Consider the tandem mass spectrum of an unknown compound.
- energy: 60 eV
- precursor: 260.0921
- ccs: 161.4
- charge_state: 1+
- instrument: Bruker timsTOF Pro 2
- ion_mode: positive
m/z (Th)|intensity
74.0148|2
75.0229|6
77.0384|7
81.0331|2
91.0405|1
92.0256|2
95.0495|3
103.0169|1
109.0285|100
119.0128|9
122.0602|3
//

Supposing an [M+H]+ ion, M works out to 260.0921 - 1.0073 = 259.0848 Da.
Exam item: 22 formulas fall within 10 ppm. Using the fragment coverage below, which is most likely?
C7H13N7O2S -1.2 ppm, 100%
C14H13NO4 +1.4 ppm, 100%
C8H14N5O3P +5.4 ppm, 100%
C7H10FN7O3 +7.4 ppm, 100%
Equal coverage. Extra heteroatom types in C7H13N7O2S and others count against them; C14H13NO4 stands (+1.4 ppm, RDBE 9).
MS2 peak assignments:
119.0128 C7H3O2+, loss of C7H11NO2
109.0285 C6H5O2+, loss of C8H9NO2
77.0384 C6H5+, loss of C8H9NO4; phenyl
75.0229 C6H3+, loss of C8H11NO4
The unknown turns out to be methyl 4-(5-methylfuran-2-amido)benzoate; its formula is C14H13NO4 and its SMILES is c1(C)ccc(C(=O)Nc2ccc(C(=O)OC)cc2)o1.
